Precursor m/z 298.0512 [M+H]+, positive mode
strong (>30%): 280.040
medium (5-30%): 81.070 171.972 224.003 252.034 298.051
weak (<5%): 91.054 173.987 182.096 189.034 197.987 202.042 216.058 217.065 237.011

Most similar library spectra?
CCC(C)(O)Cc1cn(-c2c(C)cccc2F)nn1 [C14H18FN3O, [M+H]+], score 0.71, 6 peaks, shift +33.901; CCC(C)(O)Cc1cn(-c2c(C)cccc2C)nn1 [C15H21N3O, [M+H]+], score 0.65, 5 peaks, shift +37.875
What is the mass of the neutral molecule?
297.0436
Q: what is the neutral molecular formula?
C13H13Cl2N3O
What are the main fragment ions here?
280.040 C13H12Cl2N3+
Functional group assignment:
alcohol; benzene ring; aryl chloride
Proposed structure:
OC1(Cc2cn(-c3ccc(Cl)c(Cl)c3)nn2)CCC1
Instrument:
Orbitrap ID-X
Which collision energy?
20% (normalized)
